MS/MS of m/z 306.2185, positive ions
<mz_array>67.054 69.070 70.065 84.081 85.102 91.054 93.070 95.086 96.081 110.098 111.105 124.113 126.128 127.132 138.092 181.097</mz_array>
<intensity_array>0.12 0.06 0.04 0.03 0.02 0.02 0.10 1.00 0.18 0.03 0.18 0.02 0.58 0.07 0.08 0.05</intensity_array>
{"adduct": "[M+H-CH3OH]+", "formula": "C18H31N3O3", "fragments": "126.128 C8H16N+, 111.105 C7H13N+, 95.086 C7H11+", "smiles": "COC1(C)CC(N(C)C(=O)NC(C)Cc2c(C)noc2C)C1(C)C", "instrument": "Bruker timsTOF Pro 2", "collision_energy": "40 eV", "ccs": "169.7"}
